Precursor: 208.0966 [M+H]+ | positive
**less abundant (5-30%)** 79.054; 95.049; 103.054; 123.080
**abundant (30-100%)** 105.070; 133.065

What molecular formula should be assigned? C11H13NO3. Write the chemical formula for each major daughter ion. 133.065 C9H9O+; 105.070 C8H9+; 103.054 C8H7+. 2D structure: Cc1ccc(C(=O)NCC(=O)O)cc1C. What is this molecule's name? 3,4-Dimethylhippuric acid. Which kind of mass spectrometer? Orbitrap ID-X. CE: merged NCE 15/20/60.
